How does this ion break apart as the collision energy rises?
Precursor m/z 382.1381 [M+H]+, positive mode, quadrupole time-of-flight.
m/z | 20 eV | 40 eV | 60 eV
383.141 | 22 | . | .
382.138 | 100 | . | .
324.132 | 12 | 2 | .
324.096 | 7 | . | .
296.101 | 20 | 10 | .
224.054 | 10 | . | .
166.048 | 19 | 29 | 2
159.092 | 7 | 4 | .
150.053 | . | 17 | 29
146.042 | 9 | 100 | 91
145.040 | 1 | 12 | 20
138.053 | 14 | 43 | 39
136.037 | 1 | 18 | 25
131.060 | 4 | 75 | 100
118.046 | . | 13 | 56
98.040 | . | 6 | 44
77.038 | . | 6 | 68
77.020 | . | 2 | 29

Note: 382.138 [C18H19F3N3O3+] is the top peak at low CE, replaced by 131.060 [C8H7N2+] once the energy is high.
{"formula": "C18H18F3N3O3", "smiles": "C=CCOCC(=O)N1CCC(c2nc(-c3ccccc3)no2)(C(F)(F)F)C1", "name": "1-[3-(3-phenyl-1,2,4-oxadiazol-5-yl)-3-(trifluoromethyl)pyrrolidin-1-yl]-2-(prop-2-en-1-yloxy)ethan-1-one"}
